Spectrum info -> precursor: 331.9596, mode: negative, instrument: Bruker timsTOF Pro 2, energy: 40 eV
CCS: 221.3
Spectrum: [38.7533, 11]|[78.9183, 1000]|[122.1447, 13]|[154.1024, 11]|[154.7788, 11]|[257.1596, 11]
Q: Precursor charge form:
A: [M-H]-
Q: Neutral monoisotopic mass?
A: 332.9670
Q: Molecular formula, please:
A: C11H12BrNO4S
Q: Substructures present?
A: carboxylic acid, sulfonamide, benzene ring, pyrrolidine, aryl bromide
Q: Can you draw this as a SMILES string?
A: O=C(O)C1CCN(S(=O)(=O)c2ccccc2Br)C1
